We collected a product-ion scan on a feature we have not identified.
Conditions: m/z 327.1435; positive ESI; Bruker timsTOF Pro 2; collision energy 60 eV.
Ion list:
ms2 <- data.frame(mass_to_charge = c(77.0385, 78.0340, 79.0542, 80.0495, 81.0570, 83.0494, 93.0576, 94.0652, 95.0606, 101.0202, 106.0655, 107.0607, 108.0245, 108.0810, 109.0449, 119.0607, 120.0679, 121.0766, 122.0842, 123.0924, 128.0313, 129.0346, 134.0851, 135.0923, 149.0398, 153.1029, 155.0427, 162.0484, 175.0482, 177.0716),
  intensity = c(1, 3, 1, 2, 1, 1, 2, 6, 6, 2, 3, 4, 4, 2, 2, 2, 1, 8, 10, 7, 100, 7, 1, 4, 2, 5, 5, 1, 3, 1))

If [M+H]+ is correct, the neutral compound is 327.1435 - 1.0073 = 326.1362 Da.
46 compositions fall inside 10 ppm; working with C15H17F3N4O (+2.4 ppm; RDBE 8).
Proposed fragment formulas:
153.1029 C8H13N2O+, loss of C7H5F3N2
122.0842 C7H10N2+, loss of C8H8F3N2O
121.0766 C7H9N2+, loss of C8H9F3N2O
108.0245 C6H3FN+, loss of C9H15F2N3O
107.0607 C6H7N2+, loss of C9H11F3N2O
106.0655 C7H8N+, loss of C8H10F3N3O
95.0606 C5H7N2+, loss of C10H11F3N2O
78.0340 C5H4N+, loss of C10H14F3N3O
Cleavage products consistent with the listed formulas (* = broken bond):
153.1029 *C1CCOC1c1ccnn1C
107.0607 *CNc1ncccc1*
95.0606 *C(*)c1ccnn1C
78.0340 *c1cccnc1*
The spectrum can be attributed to N-{[(2R,3S)-2-(1-methyl-1H-pyrazol-5-yl)oxolan-3-yl]methyl}-3-(trifluoromethyl)pyridin-2-amine, C15H17F3N4O, Cn1nccc1C1OCCC1CNc1ncccc1C(F)(F)F.
